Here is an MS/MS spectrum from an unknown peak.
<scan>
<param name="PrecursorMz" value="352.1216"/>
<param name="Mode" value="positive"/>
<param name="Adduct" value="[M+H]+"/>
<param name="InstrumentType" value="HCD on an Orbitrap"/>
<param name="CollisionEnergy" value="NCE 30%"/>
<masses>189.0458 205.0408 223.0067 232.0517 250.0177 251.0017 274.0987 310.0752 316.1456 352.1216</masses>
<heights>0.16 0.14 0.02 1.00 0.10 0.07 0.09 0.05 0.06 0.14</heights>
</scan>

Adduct [M+H]+ -> M = 352.1216 - 1.0073 = 351.1143 Da
Formula: C17H19ClFN3O2, -1.9 ppm, RDBE 9 (one of 39 candidates at 5 ppm).
Taking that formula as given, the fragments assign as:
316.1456 C17H19FN3O2+, loss of hydrogen chloride (ClH)
310.0752 C14H14ClFN3O2+, loss of propene (C3H6)
274.0987 C14H13FN3O2+, loss of C3H7Cl
251.0017 C11H5ClFN2O2+, loss of C6H15N
250.0177 C11H6ClFN3O+, loss of C6H14O
232.0517 C11H7FN3O2+, loss of C6H13Cl
189.0458 C10H6FN2O+, loss of C7H14ClNO
Which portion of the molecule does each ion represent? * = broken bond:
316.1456 *c1ncncc1Oc1ccc(F)cc1C(=O)N(C(C)C)C(C)C
251.0017 *C(=O)c1cc(F)ccc1Oc1cncnc1Cl
189.0458 *c1cc(F)ccc1Oc1cncnc1*
Annotation: CC(C)N(C(=O)c1cc(F)ccc1Oc1cncnc1Cl)C(C)C, C17H19ClFN3O2
